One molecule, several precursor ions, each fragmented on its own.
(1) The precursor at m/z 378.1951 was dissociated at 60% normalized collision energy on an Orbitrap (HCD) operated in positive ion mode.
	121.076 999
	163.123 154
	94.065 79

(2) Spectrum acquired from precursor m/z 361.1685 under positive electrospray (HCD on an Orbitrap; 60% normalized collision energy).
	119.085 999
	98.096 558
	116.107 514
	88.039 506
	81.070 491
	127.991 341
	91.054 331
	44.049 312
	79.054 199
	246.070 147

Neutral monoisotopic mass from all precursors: 360.1613 from 378.1951 as [M+NH4]+, 360.1612 from 361.1685 as [M+H]+.
Formula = C18H24N4O2S
Fragments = from the [M+H]+ precursor, 127.991 C3H2N3OS+; 119.085 C9H11+; 116.107 C6H14NO+; 98.096 C6H12N+; 81.070 C6H9+
Smiles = CC(C)(c1ccccc1)c1nnc(NC(=O)N2CCCC(CO)C2)s1
